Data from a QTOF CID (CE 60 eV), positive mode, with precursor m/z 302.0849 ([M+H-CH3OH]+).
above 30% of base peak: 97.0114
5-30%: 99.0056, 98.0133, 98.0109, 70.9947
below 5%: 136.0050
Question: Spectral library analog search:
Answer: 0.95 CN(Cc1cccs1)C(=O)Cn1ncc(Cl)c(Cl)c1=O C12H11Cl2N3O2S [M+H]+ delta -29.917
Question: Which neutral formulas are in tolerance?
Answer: C17H19NO4S (+1.1 ppm), C20H16ClN3 (+1.7 ppm), C8H18F3N7S2 (+6.4 ppm), C8H18F2N5O5P (+7.4 ppm); 66 CHNOPSFCl formulas within 10 ppm
Question: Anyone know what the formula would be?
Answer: C17H19NO4S
Question: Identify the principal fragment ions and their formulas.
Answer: 97.0114 C5H5S+
Question: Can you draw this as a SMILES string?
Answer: COCCN(Cc1cccs1)C(=O)c1ccc2c(c1)OCCO2
